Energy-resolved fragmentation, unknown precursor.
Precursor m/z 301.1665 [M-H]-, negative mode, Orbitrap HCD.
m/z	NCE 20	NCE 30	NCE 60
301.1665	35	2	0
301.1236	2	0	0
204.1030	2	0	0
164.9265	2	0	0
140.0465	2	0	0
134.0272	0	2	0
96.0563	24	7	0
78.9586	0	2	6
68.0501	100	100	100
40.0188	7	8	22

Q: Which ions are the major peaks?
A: 96.0563 C4H6N3-; 40.0188 C2H2N-
Q: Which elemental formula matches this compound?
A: C16H22N4O2
Q: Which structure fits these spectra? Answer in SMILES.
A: C(=O)(NC(C)c1ccc(OC(C)C)cc1)c1cnnn1CC
